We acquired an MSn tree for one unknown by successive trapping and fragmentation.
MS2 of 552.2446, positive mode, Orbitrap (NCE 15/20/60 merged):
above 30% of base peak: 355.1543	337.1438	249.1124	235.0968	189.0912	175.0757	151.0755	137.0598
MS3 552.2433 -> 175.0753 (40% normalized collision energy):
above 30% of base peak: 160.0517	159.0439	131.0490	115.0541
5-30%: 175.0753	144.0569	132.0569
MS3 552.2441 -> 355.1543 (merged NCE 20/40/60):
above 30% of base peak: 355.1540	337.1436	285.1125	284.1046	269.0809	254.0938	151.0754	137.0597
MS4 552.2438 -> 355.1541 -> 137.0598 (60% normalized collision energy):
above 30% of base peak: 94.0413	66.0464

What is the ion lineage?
C27H38NO11+ -(C16H27NO9)-> C11H11O2+
C27H38NO11+ -(C6H15NO6)-> C21H23O5+ -(C13H14O3)-> C8H9O2+
Question: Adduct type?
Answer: [M+NH4]+
Question: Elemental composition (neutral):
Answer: C27H34O11
Question: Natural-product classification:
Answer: Shikimates and Phenylpropanoids; Lignans; Furofuranoid lignans
Question: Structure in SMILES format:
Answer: COc1ccc(C2OCC3C(c4ccc(OC5OC(CO)C(O)C(O)C5O)c(OC)c4)OCC23)cc1OC
Question: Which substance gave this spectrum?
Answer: Phillyrin
